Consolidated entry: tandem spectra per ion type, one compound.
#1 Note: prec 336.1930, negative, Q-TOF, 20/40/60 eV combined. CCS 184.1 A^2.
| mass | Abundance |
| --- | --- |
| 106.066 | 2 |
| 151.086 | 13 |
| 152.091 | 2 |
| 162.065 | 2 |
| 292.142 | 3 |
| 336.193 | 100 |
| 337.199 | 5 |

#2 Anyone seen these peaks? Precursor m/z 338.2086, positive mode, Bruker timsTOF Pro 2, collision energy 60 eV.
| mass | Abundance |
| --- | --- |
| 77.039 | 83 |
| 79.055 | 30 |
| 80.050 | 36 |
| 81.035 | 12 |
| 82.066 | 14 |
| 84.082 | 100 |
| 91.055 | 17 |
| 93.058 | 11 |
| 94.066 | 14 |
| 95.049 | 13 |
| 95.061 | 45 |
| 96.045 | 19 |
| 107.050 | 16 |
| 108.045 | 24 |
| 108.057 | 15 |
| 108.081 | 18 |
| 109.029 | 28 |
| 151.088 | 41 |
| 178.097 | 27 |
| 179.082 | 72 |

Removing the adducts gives 337.2003 from 336.1930 as [M-H]-; 337.2013 from 338.2086 as [M+H]+.
formula: C17H27N3O4
fragments: from the [M+H]+ precursor, 179.082 C9H11N2O2+, 151.088 C8H11N2O+, 95.061 C5H7N2+, 84.082 C5H10N+, 80.050 C5H6N+
smiles: CCc1n[nH]c(=O)c(C(=O)N2CC(COC)OC(C)(C)C2)c1CC
